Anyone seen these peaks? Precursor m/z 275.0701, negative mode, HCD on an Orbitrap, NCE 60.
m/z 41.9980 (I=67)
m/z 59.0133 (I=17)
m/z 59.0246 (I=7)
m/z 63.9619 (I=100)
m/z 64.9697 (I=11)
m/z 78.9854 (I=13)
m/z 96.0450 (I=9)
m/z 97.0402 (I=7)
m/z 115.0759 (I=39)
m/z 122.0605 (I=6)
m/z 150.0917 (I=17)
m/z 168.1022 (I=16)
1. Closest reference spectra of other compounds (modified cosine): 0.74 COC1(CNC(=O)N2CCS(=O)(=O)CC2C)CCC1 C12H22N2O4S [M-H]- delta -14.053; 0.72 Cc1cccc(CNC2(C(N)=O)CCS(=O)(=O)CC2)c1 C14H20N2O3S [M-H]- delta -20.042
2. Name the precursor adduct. [M-H]-
3. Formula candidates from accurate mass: C8H18FO7P (-0.1 ppm), C13H21ClS2 (+0.2 ppm), C10H16N2O5S (-2.2 ppm), C12H17ClO5 (+3.4 ppm), C9H19F2O3PS (+4.8 ppm); 24 CHNOPSFCl formulas within 5 ppm
4. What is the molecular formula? C10H16N2O5S
5. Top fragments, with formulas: 168.1022 C9H14NO2-; 150.0917 C9H12NO-; 115.0759 C6H11O2-; 78.9854 CH3O2S-; 64.9697 HO2S-; 63.9619 O2S-; 59.0133 C2H3O2-; 41.9980 CNO-
6. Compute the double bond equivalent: 4
7. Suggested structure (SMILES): C12NC(=O)NC1CS(=O)(=O)C2CCCCC(=O)O
8. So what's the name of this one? Biotin sulfone
